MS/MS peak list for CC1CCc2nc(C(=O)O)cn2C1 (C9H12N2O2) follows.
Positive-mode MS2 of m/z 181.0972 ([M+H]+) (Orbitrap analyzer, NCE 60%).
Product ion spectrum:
Peak m/z	52.0180	66.0336	69.0696	79.0288	80.0366	93.0444	107.0238	108.0316	108.0805	119.0602	121.0394	121.0758	125.0343	126.0421	135.0550	135.0914	139.0500	163.0864	181.0971
INTENSITY	24	14	7	22	33	34	14	11	7	8	53	39	59	14	8	8	100	23	76
ann	-	-	C5H9+	C4H3N2+	C4H4N2+	C5H5N2+	C5H3N2O+	C5H4N2O+	-	C7H7N2+	C6H5N2O+	C7H9N2+	C5H5N2O2+	C5H6N2O2+	C7H7N2O+	C8H11N2+	C6H7N2O2+	C9H11N2O+	C9H13N2O2+
